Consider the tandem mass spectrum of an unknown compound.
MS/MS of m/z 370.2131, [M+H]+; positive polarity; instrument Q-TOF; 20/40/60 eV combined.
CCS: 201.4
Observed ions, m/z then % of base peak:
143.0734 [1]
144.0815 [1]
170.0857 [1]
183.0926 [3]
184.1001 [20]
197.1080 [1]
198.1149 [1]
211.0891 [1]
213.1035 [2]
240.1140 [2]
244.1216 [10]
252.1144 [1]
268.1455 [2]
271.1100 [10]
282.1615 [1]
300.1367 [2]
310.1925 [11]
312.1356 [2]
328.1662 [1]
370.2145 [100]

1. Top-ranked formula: C21H27N3O3
2. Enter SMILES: CCCN(C(=O)c1ccc(-n2nc(C)c(CCC(=O)O)c2C)cc1)C1CC1
